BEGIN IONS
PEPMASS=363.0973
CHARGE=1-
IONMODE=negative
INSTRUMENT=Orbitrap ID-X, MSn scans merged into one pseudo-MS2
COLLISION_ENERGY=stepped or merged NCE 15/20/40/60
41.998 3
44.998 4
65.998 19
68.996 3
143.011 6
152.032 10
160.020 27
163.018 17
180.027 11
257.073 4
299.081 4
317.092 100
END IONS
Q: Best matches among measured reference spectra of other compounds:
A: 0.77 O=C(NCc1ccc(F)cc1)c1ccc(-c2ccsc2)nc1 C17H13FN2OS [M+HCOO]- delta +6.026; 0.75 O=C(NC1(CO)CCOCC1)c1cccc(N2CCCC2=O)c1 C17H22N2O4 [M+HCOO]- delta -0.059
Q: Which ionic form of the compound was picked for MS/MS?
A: [M+HCOO]-
Q: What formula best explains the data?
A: C14H14F4N2O2
Q: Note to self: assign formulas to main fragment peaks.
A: 317.092 C14H13F4N2O2-, 299.081 C14H11F4N2O-, 180.027 C9H4F2NO-, 163.018 C7H3F4-, 160.020 C9H3FNO-, 152.032 C8H4F2N-, 143.011 C7H2F3-, 65.998 C3NO-
Q: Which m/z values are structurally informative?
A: 41.998 = cyanate
Q: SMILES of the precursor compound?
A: O=C1CCCC(C(=O)NCc2ccc(F)cc2C(F)(F)F)N1
